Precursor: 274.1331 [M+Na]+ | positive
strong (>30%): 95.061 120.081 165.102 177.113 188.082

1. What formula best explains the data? C13H18FN3O
2. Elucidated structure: CC1CCCCN(C(=O)Nc2ccc(F)nc2)C1
3. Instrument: Bruker timsTOF Pro 2
4. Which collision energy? 40 eV
5. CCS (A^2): 171.7
